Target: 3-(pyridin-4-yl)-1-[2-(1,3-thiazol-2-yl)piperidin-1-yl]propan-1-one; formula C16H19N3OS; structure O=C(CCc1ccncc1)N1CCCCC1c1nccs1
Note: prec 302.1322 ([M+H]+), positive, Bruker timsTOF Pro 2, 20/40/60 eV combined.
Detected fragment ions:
m/z,rel. int.,ion
302.1338,100,C16H20N3OS+
106.0660,53,C7H8N+
84.0817,32,C5H10N+
169.0804,15,C8H13N2S+
134.0609,14,C8H8NO+
86.0068,10,C3H4NS+
217.1345,5,C13H17N2O+
152.0541,5,C8H10NS+
77.0397,3,C6H5+
CCS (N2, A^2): 171.7
